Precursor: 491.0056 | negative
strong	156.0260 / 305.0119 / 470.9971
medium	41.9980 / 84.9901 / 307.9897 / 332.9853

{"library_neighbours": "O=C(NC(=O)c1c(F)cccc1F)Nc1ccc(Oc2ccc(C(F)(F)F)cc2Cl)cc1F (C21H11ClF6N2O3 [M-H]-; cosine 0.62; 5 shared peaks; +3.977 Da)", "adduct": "[M-H]-", "formula": "C17H9ClF8N2O4", "precursor_ion": "C17H8ClF8N2O4-", "fragments": "470.9971 C17H7ClF7N2O4-; 305.0119 C9H7ClF5N2O2-; 84.9901 CF3O-; 41.9980 CNO-", "rdbe": "10", "class": "Benzenoids / Phenol ethers", "smiles": "O=C(NC(=O)c1c(F)cccc1F)Nc1ccc(OC(F)(F)C(F)OC(F)(F)F)c(Cl)c1", "name": "Novaluron", "instrument": "Orbitrap ID-X", "collision_energy": "NCE 20"}
